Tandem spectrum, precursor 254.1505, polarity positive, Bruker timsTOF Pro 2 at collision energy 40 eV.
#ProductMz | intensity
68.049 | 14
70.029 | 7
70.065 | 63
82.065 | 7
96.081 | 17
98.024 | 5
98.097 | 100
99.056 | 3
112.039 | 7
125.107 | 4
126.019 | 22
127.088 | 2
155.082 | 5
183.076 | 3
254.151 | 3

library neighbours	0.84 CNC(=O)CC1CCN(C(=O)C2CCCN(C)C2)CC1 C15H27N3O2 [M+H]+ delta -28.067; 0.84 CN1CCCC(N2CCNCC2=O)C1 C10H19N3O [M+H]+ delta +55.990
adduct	[M+H]+
candidate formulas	C12H19N3O3 (+2.3 ppm), C10H21F2N3S (+3.2 ppm), C10H24NO4P (-4.2 ppm), C11H24ClNO3 (-4.9 ppm), C7H20ClN7O (+5.7 ppm); 9 CHNOPSFCl formulas within 10 ppm
formula	C12H19N3O3
fragments	126.019 C5H4NO3+, 98.097 C6H12N+, 98.024 C4H4NO2+, 96.081 C6H10N+, 82.065 C5H8N+, 70.065 C4H8N+, 70.029 C3H4NO+, 68.049 C4H6N+
rdbe	5
smiles	CCN1CCC(N(C)C(=O)c2cc(OC)no2)C1
name	N-(1-ethylpyrrolidin-3-yl)-3-methoxy-N-methyl-1,2-oxazole-5-carboxamide
